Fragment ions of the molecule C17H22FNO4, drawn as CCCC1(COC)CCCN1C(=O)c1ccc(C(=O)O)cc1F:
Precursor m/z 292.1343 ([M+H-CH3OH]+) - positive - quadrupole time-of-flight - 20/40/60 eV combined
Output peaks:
strong (>30%): 167.0144
medium (5-30%): 109.1020 83.0288 292.1369 67.0544 196.0402 184.0415 81.0699 139.0195
weak (<5%): 79.0546
